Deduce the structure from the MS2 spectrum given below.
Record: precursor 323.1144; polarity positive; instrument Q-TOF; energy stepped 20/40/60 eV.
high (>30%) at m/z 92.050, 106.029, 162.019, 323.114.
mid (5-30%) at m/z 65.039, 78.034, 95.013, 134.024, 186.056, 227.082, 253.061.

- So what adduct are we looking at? [M+H]+
- What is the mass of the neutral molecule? 322.1066
- Parent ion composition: C17H15N4O3+
- Can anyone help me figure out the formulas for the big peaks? 162.019 C8H4NO3+, 106.029 C6H4NO+, 92.050 C6H6N+
- What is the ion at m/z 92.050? C6H6N+
- Which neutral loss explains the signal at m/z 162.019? C9H11N3
- What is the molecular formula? C17H14N4O3
- How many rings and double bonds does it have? 13
- Functional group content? amide; nitrile; pyridine; furan
- What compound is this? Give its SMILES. c1(C(=O)N(CCC#N)Cc2cccnc2)ncoc1-c1ccco1
- Which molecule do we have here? N-(2-cyanoethyl)-5-(furan-2-yl)-N-[(pyridin-3-yl)methyl]-1,3-oxazole-4-carboxamide
